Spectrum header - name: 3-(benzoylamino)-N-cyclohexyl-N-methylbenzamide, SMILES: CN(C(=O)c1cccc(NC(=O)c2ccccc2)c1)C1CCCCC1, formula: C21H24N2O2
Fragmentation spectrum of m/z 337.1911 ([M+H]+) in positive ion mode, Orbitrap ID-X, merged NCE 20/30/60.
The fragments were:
```
55.0539/9% "C4H7+"
58.0285/2% "C2H4NO+"
83.0851/3% "C6H11+"
95.0488/4% "C6H7O+"
105.0331/70% "C7H5O+"
112.1116/4% "C7H14N+"
168.0805/3% "C12H10N+"
170.0596/4% "C11H8NO+"
196.0755/17% "C13H10NO+"
198.0911/3% "C13H12NO+"
224.0704/100% "C14H10NO2+"
237.1023/3% "C15H13N2O+"
255.1127/37% "C15H15N2O2+"
337.1907/56% "C21H25N2O2+"
```
